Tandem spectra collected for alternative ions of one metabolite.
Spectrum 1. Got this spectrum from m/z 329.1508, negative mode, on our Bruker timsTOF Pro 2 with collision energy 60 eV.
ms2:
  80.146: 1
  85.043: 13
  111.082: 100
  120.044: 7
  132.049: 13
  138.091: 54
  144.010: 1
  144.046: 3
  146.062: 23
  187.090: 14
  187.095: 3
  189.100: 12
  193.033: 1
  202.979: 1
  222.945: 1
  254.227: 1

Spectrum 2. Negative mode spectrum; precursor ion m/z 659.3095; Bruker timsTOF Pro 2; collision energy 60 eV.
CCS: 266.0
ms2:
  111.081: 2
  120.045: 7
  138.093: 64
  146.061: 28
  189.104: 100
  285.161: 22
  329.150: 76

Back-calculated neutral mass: 330.1581 from 329.1508 as [M-H]-; 330.1584 from 659.3095 as [2M-H]-.
- Empirical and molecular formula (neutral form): C18H22N2O4
- Assign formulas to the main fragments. from the [M-H]- precursor, 187.090 C11H11N2O-; 146.062 C9H8NO-; 138.091 C8H12NO-; 120.044 C7H6NO-; 111.082 C7H11O-
- Annotation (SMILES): O=C(O)c1cccc(C(=O)N2CCN(C(=O)C3CCCC3)CC2)c1
